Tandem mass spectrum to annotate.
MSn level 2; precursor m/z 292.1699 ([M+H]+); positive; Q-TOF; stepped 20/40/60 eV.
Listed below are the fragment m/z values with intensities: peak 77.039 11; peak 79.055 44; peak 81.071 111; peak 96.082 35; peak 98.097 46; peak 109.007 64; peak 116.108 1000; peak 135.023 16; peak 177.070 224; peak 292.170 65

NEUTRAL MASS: 291.1617
FRAGMENTS: 177.070 C6H13N2O2S+; 116.108 C6H14NO+; 98.097 C6H12N+; 81.071 C6H9+; 79.055 C6H7+
FORMULA: C12H25N3O3S
SMILES: O1CC(C)N(S(=O)(=O)NC2CCCC2CN)CC1C
